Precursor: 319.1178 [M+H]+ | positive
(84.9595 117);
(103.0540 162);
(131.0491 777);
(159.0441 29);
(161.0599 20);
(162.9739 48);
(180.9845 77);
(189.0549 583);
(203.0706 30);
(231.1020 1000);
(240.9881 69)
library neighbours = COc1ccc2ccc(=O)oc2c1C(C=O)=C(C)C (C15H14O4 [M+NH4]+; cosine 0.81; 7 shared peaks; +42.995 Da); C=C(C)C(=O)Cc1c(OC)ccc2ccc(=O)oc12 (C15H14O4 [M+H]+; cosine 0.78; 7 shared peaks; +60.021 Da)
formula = C17H18O6
np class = Shikimates and Phenylpropanoids / Coumarins / Simple coumarins
name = Hainanmurpanin
smiles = COc1ccc2ccc(=O)oc2c1C(OC(C)=O)C(=O)C(C)C
main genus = Murraya
instrument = Orbitrap ID-X
collision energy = NCE 15/20/60 merged
